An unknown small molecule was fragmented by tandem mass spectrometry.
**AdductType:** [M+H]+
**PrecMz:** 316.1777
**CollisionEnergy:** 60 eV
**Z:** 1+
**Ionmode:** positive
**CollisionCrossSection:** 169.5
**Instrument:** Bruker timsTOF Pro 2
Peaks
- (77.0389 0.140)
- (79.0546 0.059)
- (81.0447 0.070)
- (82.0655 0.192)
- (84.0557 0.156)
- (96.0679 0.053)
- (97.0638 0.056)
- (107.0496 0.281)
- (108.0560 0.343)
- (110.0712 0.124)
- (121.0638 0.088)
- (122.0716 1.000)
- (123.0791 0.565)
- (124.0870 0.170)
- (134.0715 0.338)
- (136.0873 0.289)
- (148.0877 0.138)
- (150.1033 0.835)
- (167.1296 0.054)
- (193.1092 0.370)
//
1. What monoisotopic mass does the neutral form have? 315.1695
2. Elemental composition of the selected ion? C16H22N5O2+
3. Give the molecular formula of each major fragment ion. 193.1092 C9H13N4O+, 150.1033 C8H12N3+, 122.0716 C6H8N3+
4. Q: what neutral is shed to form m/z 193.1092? C7H9NO
5. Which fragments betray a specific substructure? 77.0389 = phenyl
6. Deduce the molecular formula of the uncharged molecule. C16H21N5O2
7. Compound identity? N-[(3-hydroxyphenyl)methyl]-4-(4-methyl-4H-1,2,4-triazol-3-yl)piperidine-1-carboxamide
8. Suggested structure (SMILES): Cn1cnnc1C1CCN(C(=O)NCc2cccc(O)c2)CC1
